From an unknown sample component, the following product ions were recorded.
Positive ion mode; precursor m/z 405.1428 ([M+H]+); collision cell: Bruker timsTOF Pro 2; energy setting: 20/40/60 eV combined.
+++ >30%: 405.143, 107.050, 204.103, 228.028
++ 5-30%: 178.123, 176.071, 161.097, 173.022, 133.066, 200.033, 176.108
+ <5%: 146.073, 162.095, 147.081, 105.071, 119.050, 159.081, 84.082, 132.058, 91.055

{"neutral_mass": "404.1348", "fragments": "228.028 C10H5F3NO2+, 200.033 C9H5F3NO+, 161.097 C11H13O+, 147.081 C10H11O+, 84.082 C5H10N+", "formula": "C21H19F3N2O3", "rdbe": "12", "groups": "amide, phenol, benzene ring, indole, piperidine, trifluoromethyl", "smiles": "O=C(c1cc2ccc(OC(F)(F)F)cc2[nH]1)N1CCC(c2ccc(O)cc2)CC1"}
